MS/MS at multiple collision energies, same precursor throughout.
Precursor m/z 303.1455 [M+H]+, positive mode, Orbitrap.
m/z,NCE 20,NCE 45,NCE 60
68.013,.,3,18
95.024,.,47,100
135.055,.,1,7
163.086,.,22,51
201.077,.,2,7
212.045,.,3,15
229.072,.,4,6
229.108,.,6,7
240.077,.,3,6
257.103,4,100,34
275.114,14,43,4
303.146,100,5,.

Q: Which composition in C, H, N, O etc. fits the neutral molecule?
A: C15H18N4O3
Q: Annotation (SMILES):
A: CCOC(=O)c1cnc(Nc2ccc(OCC)cc2)nc1N
